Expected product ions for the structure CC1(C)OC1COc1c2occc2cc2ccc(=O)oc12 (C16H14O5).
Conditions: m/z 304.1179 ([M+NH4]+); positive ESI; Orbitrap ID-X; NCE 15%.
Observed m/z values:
287.091:21 269.081:100 241.086:17 227.070:8 203.034:97 201.018:12 199.075:5 91.054:7 85.065:16 67.054:5
